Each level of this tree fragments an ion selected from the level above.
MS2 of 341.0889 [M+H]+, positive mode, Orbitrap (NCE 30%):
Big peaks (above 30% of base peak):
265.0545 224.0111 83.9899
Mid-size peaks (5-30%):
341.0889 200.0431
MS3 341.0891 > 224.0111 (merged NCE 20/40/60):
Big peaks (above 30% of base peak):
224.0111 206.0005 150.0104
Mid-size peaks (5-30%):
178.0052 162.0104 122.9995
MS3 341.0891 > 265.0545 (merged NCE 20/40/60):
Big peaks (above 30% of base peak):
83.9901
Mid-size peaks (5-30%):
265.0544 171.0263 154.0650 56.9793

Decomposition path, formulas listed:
C17H17N4S2+ -(C3H8S)-> C14H9N4S+
1. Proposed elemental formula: C17H16N4S2
2. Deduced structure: CCCSCc1nnc2sc(-c3ccc4ccccc4c3)nn12
